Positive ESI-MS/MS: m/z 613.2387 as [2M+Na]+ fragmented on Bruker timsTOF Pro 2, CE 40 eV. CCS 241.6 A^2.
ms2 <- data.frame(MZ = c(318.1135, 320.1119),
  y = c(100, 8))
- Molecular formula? C15H21NO3S
- MS2 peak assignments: 318.1135 C15H21NNaO3S+
